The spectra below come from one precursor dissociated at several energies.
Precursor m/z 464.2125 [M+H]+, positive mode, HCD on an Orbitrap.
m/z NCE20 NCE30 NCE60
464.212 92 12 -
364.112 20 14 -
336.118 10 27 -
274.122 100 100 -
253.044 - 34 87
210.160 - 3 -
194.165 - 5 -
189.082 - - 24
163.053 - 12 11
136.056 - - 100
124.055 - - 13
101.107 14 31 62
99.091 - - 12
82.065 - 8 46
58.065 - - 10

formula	C22H30FN5O3S
name	1-(1-{[1-(4-FLUOROPHENYL)-3,5-DIMETHYL-1H-PYRAZOL-4-YL]SULFONYL}PIPERIDINE-4-CARBONYL)-4-METHYLPIPERAZINE
smiles	c1(C)c(S(=O)(=O)N2CCC(C(=O)N3CCN(C)CC3)CC2)c(C)nn1-c1ccc(F)cc1
